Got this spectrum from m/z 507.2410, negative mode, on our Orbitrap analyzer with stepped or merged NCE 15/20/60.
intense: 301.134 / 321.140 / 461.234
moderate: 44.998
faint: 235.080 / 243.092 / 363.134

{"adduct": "[M+HCOO]-", "formula": "C27H31FN4O2", "rdbe": "14", "smiles": "O=C(NCCN1CCCC1)c1cc(-c2ccc(CN3CCOCC3)cc2)nc2ccc(F)cc12"}
